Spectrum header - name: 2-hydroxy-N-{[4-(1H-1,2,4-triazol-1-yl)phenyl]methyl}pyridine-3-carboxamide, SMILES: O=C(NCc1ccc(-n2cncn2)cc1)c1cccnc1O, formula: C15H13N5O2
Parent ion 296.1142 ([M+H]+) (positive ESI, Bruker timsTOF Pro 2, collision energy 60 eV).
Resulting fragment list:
77.0400 14 C6H5+
89.0397 22 C7H5+
104.0505 22 C7H6N+
119.0612 7 C7H7N2+
131.0613 100
146.0724 21 C8H8N3+
159.0799 72
175.0987 52 C9H11N4+
CCS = 181.1
